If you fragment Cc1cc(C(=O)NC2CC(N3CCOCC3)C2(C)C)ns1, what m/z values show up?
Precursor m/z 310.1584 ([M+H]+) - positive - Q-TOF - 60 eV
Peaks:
69.975	6
70.996	16
77.039	6	C6H5+
79.055	17	C6H7+
81.070	12	C6H9+
82.066	3	C5H8N+
94.066	4	C6H8N+
98.006	100	C4H4NS+
124.076	3	C7H10NO+
126.001	94	C5H4NOS+
Ion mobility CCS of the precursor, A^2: 173.0
